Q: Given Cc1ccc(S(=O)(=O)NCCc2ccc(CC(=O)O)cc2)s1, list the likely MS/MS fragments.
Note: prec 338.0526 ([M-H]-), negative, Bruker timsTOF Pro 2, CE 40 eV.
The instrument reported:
strong (30-100%): [175.9837 [C5H6NO2S2-]	198.0612]
medium (5-30%): [77.9641 [NO2S-]	132.0818 [C9H10N-]	141.0563	198.0568]
weak (0-5%): [64.9691 [HO2S-]	94.9946 [C5H3S-]	97.0081 [C8H-]	185.0413]
